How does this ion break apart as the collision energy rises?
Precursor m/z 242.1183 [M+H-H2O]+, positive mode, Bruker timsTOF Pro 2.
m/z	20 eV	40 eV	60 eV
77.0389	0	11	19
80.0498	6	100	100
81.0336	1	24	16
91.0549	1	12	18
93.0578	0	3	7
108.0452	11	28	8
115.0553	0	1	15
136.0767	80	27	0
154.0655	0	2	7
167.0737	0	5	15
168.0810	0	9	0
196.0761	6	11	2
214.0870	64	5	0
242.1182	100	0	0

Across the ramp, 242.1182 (C15H16NO2+) is the base peak at the low end and 80.0498 (C5H6N+) at the high end.
FORMULA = C15H17NO3
SMILES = CCOc1cccc(COc2ccccc2CO)n1
